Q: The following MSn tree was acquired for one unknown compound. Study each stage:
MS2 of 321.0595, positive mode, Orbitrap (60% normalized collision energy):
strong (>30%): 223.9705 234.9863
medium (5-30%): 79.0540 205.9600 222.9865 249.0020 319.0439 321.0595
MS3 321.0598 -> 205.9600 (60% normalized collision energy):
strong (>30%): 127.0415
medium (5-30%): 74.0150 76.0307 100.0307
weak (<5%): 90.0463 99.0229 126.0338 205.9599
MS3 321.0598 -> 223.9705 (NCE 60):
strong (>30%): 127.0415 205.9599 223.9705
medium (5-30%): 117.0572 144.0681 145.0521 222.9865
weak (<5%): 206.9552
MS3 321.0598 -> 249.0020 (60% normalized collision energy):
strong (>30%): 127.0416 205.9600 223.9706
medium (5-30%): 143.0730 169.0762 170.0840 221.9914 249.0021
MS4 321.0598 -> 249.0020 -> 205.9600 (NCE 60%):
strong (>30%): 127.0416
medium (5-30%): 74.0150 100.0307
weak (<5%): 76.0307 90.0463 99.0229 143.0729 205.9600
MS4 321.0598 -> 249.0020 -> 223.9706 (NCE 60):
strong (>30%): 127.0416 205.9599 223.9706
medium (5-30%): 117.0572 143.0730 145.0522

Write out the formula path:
C15H18BrN2O+ -(C6H13NO)-> C9H5BrN+
C15H18BrN2O+ -(C4H8O)-> C11H10BrN2+ -(C2H5N)-> C9H5BrN+
Q: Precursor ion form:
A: [M+H]+
Q: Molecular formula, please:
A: C15H17BrN2O
Q: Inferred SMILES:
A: OCC1CCN(c2ccc3ccc(Br)cc3n2)CC1
Q: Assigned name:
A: [1-(7-bromoquinolin-2-yl)piperidin-4-yl]methanol
